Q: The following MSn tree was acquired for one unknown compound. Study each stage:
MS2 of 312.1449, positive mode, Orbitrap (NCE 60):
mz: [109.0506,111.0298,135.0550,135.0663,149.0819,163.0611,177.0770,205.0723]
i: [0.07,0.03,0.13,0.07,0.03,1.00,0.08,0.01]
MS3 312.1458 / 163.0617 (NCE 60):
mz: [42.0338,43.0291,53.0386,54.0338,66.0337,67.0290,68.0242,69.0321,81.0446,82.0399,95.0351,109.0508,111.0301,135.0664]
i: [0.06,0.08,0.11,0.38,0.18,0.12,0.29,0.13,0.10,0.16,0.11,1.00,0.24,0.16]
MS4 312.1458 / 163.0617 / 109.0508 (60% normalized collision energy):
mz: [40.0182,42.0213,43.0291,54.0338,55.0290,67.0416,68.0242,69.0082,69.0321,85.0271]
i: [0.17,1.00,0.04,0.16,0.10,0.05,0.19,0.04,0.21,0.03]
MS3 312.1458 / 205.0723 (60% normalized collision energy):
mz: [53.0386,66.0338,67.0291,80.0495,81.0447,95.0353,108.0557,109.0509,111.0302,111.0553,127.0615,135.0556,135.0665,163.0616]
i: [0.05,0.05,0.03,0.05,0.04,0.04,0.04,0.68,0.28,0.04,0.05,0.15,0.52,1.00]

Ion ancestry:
C16H18N5O2+, minus C9H11NO gives C7H7N4O+, minus C3H2O gives C4H5N4+
C16H18N5O2+, minus C7H9N gives C9H9N4O2+
adduct: [M+H]+
formula: C16H17N5O2
smiles: C(CC(=O)Nc1ccc(C)cc1)c1c(C)nc2nc[nH]n2c1=O
